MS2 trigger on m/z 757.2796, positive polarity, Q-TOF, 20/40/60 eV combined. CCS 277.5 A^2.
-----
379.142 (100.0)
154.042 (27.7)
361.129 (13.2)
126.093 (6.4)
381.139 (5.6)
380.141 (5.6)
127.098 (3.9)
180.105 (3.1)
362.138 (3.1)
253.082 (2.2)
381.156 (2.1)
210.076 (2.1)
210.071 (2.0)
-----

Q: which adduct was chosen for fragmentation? [2M+H]+. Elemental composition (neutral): C19H23ClN2O4. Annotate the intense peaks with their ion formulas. 379.142 C19H24ClN2O4+, 154.042 C8H9ClN+, 126.093 C7H12NO+. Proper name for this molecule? 4-[2-(3-chlorophenyl)-1-methyl-5-oxopyrrolidine-3-amido]cyclohexane-1-carboxylic acid. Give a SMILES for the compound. CN1C(=O)CC(C(=O)NC2CCC(C(=O)O)CC2)C1c1cccc(Cl)c1.
